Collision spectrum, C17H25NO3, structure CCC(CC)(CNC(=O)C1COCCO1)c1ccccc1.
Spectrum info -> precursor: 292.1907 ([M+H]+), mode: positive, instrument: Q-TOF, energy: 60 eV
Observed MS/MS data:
big peaks (> 30 %): 91.0552
mid-size peaks (5–30 %): 77.0396, 103.0552, 105.0708
small peaks (≤ 5 %): 79.0556, 87.0451
CCS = 167.9
